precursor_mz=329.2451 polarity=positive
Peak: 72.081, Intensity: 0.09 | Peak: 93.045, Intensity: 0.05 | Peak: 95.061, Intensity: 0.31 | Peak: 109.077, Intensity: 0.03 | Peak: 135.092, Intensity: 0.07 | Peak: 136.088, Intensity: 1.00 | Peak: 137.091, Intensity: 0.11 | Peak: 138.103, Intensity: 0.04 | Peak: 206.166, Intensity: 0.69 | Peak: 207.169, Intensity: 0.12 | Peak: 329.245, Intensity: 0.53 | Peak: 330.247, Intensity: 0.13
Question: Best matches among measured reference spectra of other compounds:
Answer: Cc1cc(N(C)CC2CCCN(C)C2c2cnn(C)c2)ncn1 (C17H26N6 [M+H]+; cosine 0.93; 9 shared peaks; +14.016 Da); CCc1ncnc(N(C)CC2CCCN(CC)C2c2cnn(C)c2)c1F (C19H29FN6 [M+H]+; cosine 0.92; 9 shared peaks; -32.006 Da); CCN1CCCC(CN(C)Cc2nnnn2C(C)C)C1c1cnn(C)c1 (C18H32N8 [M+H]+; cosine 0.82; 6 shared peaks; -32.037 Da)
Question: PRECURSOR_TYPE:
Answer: [M+H]+
Question: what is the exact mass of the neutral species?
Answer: 328.2375
Question: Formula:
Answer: C18H28N6
Question: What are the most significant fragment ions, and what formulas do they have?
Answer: 206.166 C12H20N3+; 138.103 C7H12N3+; 136.088 C7H10N3+; 135.092 C8H11N2+; 109.077 C6H9N2+; 95.061 C5H7N2+; 93.045 C5H5N2+; 72.081 C4H10N+
Question: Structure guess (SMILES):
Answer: CCN1CCCC(CN(C)c2cc(C)ncn2)C1c1cnn(C)c1
Question: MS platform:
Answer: Bruker timsTOF Pro 2
Question: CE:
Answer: stepped 20/40/60 eV
Question: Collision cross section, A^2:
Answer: 180.2
